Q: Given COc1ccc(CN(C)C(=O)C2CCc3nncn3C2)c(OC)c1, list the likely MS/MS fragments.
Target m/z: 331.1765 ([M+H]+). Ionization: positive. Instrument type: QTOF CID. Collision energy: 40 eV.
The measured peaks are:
151.076:100 121.065:44 91.055:6 77.039:3
